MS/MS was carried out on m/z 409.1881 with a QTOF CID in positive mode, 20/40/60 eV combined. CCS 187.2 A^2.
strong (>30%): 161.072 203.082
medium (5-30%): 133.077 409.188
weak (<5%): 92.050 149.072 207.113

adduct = [M+H]+
formula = C22H24N4O4
smiles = c1cccc2c1n(C)c(=O)n2CCC(=O)N1CC(C(=O)N(C)C)Oc2ccccc21
